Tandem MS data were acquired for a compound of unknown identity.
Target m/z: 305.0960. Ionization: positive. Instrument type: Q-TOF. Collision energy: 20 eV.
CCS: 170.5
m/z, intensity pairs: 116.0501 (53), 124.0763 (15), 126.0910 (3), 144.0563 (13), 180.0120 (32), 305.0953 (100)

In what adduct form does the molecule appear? [M+H-H2O]+. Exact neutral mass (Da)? 322.0987. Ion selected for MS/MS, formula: C15H17N2O3S+. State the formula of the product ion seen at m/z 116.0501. C8H6N+. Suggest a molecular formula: C15H18N2O4S. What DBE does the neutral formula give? 8. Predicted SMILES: c1(C#N)ccc(C)c(S(=O)(=O)N2CCCC2CCC(=O)O)c1.
